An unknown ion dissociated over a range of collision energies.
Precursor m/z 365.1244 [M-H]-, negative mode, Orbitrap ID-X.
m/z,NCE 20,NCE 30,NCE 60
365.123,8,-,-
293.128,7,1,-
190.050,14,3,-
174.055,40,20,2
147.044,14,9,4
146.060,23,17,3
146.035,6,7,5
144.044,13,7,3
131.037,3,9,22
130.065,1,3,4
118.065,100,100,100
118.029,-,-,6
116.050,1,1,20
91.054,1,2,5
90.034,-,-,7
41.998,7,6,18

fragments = 146.060 C9H8NO-, 144.044 C9H6NO-, 118.065 C8H8N-, 116.050 C8H6N-, 41.998 CNO-
formula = C19H18N4O4
smiles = CC(C(=O)NC(Cc1ccccc1)C(=O)O)n1nnc2ccccc2c1=O
